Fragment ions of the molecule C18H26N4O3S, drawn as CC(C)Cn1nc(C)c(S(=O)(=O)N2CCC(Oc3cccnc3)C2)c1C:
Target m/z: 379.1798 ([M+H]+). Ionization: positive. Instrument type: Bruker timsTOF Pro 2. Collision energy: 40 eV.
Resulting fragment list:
284.142   3 <C13H22N3O2S+>
228.080   3 <C9H14N3O2S+>
217.085   7
215.086   100
167.118   4
159.023   27
152.130   4 <C9H16N2+>
151.123   7 <C9H15N2+>
98.097   4
96.045   97 <C5H6NO+>
68.049   3 <C4H6N+>
